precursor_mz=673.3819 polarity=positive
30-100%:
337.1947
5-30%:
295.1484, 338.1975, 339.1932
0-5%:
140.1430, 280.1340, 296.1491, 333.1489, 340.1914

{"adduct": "[2M+H]+", "neutral_mass": "336.1871", "formula": "C18H28N2O2S", "fragments": "337.1947 C18H29N2O2S+", "groups": "sulfone; tertiary amine; aniline nitrogen; benzene ring; pyrrolidine", "smiles": "CCS(=O)(=O)c1ccc(N2CCC3CCC(C2)N3C(C)C)cc1", "name": "3-[4-(ethanesulfonyl)phenyl]-9-(propan-2-yl)-3,9-diazabicyclo[4.2.1]nonane", "instrument": "Bruker timsTOF Pro 2", "collision_energy": "stepped 20/40/60 eV", "ccs": "264.3"}
